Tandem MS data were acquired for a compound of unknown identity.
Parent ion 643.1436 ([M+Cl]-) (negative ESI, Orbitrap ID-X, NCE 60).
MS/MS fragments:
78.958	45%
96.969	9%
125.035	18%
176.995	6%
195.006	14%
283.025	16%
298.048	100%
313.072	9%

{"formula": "C28H32O15", "rdbe": "13", "class": "Isoflavonoids", "groups": "phenol; alcohol; methoxy; glycoside; benzene ring", "smiles": "COc1ccc(-c2coc3cc(OC4OC(COC5OCC(O)C(O)C5O)C(O)C(O)C4O)c(OC)c(O)c3c2=O)cc1", "name": "Kakkalide"}
